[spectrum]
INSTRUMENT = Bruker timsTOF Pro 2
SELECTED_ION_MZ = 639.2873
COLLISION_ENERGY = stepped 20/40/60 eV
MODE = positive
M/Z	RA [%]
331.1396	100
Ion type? [2M+Na]+
Monoisotopic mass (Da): 308.1485
What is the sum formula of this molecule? C14H20N4O4
